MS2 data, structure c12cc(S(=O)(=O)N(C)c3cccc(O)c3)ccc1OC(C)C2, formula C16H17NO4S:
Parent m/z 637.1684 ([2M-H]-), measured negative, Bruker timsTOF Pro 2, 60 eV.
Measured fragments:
{196.020, 100} {148.053, 78} {132.058, 66} {318.080, 24} {121.052, 4} {120.045, 3}
Ion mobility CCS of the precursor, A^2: 246.6
